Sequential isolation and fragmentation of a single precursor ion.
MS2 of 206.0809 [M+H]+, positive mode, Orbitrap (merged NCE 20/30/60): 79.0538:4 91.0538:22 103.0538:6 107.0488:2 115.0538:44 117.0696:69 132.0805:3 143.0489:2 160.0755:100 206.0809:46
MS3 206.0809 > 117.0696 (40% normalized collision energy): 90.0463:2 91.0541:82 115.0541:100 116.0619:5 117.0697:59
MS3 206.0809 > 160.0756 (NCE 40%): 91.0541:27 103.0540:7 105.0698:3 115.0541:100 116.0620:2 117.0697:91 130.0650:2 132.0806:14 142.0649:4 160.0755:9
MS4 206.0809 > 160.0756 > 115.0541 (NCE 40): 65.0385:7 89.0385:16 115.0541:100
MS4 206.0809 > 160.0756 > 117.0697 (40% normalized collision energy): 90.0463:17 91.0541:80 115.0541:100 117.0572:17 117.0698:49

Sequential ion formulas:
C11H12NO3+ -(C2H3NO3)-> C9H9+
C11H12NO3+ -(CH2O2)-> C10H10NO+ -(CH3NO)-> C9H7+
C11H12NO3+ -(CH2O2)-> C10H10NO+ -(CHNO)-> C9H9+
- Candidate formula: C11H11NO3
- Can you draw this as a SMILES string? O=C1CC(C(=O)O)(c2ccccc2)CN1
- Name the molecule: 5-oxo-3-phenylpyrrolidine-3-carboxylic acid
